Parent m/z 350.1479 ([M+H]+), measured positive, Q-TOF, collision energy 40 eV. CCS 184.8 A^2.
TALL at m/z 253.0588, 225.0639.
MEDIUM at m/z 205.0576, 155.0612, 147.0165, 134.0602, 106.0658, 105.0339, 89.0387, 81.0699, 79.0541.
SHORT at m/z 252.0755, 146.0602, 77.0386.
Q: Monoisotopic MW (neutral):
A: 349.1402
Q: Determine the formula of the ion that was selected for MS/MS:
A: C18H19F3N3O+
Q: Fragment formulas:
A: 253.0588 C12H8F3N2O+, 225.0639 C11H8F3N2+, 205.0576 C11H7F2N2+, 89.0387 C7H5+, 81.0699 C6H9+
Q: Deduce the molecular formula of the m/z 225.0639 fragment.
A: C11H8F3N2+
Q: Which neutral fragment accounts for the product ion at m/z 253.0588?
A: C6H11N
Q: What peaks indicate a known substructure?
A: 105.0339 = benzoyl; 77.0386 = phenyl
Q: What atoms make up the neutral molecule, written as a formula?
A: C18H18F3N3O
Q: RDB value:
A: 10
Q: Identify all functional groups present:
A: amide; benzene ring; pyrrolidine; pyrazole; trifluoromethyl
Q: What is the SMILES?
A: c1cc(Cn2ccc(C(F)(F)F)n2)ccc1C(=O)N1CC2CC1(C)C2
